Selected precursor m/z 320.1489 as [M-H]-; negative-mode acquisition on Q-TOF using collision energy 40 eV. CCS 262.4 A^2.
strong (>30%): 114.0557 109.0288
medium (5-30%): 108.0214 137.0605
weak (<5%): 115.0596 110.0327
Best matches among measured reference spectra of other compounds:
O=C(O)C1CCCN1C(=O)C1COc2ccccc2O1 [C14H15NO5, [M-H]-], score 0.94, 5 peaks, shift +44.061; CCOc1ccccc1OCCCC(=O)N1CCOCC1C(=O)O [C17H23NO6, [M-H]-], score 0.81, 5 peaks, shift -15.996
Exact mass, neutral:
321.1576
Formula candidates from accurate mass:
C17H23NO5 (-4.5 ppm), C18H27NS2 (-7.2 ppm), C12H23N3O7 (+8.0 ppm), C10H20F5N5O (-8.2 ppm); 27 CHNOPSFCl formulas within 10 ppm
Neutral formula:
C17H23NO5
Label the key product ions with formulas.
137.0605 C8H9O2-; 114.0557 C5H8NO2-; 109.0288 C6H5O2-; 108.0214 C6H4O2-
Propose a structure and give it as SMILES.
CCOc1ccccc1OCCCC(=O)N1CCCC1C(=O)O
